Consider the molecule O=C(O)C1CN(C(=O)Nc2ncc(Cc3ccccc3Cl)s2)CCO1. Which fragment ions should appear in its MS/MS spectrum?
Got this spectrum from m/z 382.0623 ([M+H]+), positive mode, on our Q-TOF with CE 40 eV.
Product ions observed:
86.0604 | 117 <C4H8NO+> / 125.0162 | 59 <C5H5N2S+> / 130.0508 | 93 <C5H8NO3+> / 132.0665 | 66 <C5H10NO3+> / 225.0257 | 42 <C10H10ClN2S+> / 251.0045 | 1000 <C11H8ClN2OS+>
Collision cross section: 187.1
